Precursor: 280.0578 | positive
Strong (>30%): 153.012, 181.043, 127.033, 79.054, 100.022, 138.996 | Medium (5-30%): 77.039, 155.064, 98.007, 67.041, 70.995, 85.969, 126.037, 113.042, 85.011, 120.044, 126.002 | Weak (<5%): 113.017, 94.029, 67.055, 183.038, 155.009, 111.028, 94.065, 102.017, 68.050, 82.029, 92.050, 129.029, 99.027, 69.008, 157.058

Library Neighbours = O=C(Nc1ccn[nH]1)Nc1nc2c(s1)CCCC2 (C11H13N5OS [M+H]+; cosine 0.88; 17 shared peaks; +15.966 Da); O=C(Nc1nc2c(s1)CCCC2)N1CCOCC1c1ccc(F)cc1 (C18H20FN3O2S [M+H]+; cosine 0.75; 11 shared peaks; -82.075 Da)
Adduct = [M+H]+
Formula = C12H13N3OS2
Smiles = O=C(Nc1ccsc1)Nc1nc2c(s1)CCCC2
Name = 1-(4,5,6,7-tetrahydro-1,3-benzothiazol-2-yl)-3-(thiophen-3-yl)urea
Instrument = Bruker timsTOF Pro 2
Collision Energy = 60 eV
Ccs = 162.3
